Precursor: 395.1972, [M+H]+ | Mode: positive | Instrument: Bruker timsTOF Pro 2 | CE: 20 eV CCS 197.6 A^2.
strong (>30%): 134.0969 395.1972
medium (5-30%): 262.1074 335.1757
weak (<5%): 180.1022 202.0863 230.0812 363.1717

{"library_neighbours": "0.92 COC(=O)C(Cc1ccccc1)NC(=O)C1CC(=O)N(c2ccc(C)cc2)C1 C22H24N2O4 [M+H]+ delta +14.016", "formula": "C23H26N2O4", "smiles": "COC(=O)C(Cc1ccccc1)NC(=O)C1CC(=O)N(c2cccc(C)c2C)C1"}
